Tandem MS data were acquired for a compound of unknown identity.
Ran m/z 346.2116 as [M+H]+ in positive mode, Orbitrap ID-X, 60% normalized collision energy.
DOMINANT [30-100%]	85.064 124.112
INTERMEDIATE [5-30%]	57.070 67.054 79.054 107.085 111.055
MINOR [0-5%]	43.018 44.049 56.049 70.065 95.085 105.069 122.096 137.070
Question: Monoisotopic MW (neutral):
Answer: 345.2052
Question: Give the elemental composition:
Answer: C19H27N3O3
Question: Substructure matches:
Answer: amide, pyrrolidine, pyrimidine
Question: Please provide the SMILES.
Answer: c1nc(OCC23CCCC2CN(C(=O)C2CCCCO2)C3)ncc1C
